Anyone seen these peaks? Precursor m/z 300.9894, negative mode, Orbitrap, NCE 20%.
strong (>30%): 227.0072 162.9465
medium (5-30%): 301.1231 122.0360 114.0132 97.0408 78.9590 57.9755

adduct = [M-H]-
formula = C9H10N4O2S3
fragments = 227.0072 C7H7N4OS2-; 162.9465 C3H3N2S3-; 97.0408 C4H5N2O-; 57.9755 CNS-
rdbe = 7
smiles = CSc1nsc(SCC(=O)Nc2cc(C)on2)n1
name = Acetamide, N-(5-methyl-3-isoxazolyl)-2-[[3-(methylthio)-1,2,4-thiadiazol-5-yl]thio]-
